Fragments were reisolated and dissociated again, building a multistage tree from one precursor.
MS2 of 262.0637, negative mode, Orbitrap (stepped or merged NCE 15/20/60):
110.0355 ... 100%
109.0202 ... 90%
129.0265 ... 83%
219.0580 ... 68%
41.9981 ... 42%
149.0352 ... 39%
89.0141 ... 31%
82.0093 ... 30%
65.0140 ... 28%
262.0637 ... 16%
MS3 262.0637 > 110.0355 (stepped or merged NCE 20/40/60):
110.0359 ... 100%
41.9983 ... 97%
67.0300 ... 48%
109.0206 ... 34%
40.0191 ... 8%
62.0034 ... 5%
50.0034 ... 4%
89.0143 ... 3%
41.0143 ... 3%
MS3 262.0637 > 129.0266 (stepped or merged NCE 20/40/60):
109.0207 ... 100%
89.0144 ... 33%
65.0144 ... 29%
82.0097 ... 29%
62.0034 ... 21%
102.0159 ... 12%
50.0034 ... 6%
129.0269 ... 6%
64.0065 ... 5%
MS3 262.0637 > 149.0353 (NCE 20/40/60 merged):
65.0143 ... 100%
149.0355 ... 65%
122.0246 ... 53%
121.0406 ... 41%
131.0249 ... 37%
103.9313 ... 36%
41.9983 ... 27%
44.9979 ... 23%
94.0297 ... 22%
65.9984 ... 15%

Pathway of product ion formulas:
C9H10F2N3O4- -(C5H6F2O3)-> C4H4N3O-
C9H10F2N3O4- -(C4H7NO4)-> C5H3F2N2-
C9H10F2N3O4- -(C2H5F2NO2)-> C7H5N2O2-
What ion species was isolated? [M-H]-. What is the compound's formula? C9H11F2N3O4. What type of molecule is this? Pyrimidine 2-deoxyribonucleosides. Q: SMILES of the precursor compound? FC1(F)C(O)C(CO)OC1n1ccc(N)nc1=O. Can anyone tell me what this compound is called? gemcitabine.
